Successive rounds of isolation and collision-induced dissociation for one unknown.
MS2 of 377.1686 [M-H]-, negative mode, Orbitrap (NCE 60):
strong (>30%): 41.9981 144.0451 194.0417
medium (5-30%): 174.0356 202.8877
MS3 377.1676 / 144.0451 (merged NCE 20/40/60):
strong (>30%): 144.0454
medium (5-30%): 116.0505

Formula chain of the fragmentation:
C20H23F2N2O3-, minus C11H17F2NO2 gives C9H6NO-
formula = C20H24F2N2O3
class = Quinoline carboxamides
smiles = CC(C)(O)C1CCC(NC(=O)c2cnc3cc(OC(F)F)ccc3c2)CC1
name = HPGDS inhibitor 2
